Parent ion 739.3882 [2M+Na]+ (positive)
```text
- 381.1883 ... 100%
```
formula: C19H26N4O3
precursor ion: C38H52N8NaO6+
instrument: Bruker timsTOF Pro 2
collision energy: 20 eV
ccs: 262.1
